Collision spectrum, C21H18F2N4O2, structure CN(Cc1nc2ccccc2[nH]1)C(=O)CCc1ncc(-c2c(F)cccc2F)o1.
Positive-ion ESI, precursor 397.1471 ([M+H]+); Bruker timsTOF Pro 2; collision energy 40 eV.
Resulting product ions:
peaks = [
    (119.061, 95, "C7H7N2+"),
    (131.061, 461),
    (139.036, 284),
    (153.052, 73),
    (162.103, 115),
    (188.051, 30, "C11H7FNO+"),
    (194.042, 992, "C10H6F2NO+"),
    (208.057, 136, "C11H8F2NO+"),
    (236.052, 999, "C12H8F2NO2+"),
    (267.095, 20, "C13H13F2N2O2+")
]
